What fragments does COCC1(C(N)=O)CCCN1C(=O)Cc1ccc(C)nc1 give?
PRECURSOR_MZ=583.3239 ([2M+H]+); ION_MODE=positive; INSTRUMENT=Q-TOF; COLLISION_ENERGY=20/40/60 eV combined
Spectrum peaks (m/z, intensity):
114.0917:26 134.0607:6 247.1445:21 260.1395:4 275.1385:3 292.1666:100
CCS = 230.0
